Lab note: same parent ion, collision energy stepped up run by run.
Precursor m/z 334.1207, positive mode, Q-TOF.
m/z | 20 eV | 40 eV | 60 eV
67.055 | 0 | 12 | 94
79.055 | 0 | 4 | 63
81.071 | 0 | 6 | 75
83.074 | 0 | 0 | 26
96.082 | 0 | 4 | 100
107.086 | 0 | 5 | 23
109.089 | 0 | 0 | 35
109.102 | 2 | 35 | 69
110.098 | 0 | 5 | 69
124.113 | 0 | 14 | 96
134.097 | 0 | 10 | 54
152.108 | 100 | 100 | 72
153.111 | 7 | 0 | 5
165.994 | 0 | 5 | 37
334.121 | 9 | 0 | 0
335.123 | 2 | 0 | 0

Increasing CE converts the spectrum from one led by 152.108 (C9H14NO+) to one led by 96.082 (C6H10N+).
Q: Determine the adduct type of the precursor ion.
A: [M+H]+
Q: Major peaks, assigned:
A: 165.994 C5H3F3NS+, 152.108 C9H14NO+, 124.113 C8H14N+, 110.098 C7H12N+, 109.102 C8H13+, 109.089 C7H11N+, 96.082 C6H10N+, 83.074 C5H9N+
Q: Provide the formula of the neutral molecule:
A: C14H18F3N3OS
Q: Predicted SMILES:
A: O=C(NCc1nc(C(F)(F)F)cs1)N1CCCC2CCCC21
